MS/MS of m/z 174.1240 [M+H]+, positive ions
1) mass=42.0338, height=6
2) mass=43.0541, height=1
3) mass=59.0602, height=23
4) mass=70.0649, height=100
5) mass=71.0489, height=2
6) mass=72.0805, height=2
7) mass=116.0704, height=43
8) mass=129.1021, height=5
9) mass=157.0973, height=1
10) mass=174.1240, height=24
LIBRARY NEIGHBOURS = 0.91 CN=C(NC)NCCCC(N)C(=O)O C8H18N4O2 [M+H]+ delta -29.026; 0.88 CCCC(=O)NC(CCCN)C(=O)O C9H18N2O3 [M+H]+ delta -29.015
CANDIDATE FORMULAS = C7H15N3O2 (+1.7 ppm)
FORMULA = C7H15N3O2
SMILES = NC(CCCN=C(C)N)C(=O)O
NAME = N5-(1-Iminoethyl)ornithine
INSTRUMENT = Orbitrap ID-X
COLLISION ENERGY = stepped or merged NCE 20/30/60
